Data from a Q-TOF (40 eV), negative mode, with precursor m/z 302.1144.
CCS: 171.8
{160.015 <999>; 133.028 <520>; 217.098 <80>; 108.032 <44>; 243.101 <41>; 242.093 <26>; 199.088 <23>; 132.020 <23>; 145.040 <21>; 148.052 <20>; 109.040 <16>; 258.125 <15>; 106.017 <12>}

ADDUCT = [M-H]-
FORMULA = C15H17N3O4
FRAGMENTS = 217.098 C12H13N2O2-, 160.015 C7H2N3O2-, 133.028 C8H5O2-
SMILES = Cc1noc2ncc(NC(=O)C3CCCC(C(=O)O)C3)cc12
NAME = 3-({3-methyl-[1,2]oxazolo[5,4-b]pyridin-5-yl}carbamoyl)cyclohexane-1-carboxylic acid
